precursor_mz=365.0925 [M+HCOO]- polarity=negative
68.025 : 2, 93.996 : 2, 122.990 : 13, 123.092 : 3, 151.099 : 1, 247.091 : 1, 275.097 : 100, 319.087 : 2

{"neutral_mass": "320.0943", "formula": "C14H16N4O3S", "precursor_ion": "C15H17N4O5S-", "smiles": "O=C(O)c1cn(C2CCCN(C(=O)Cc3ccsc3)C2)nn1", "instrument": "Orbitrap ID-X", "collision_energy": "NCE 20"}
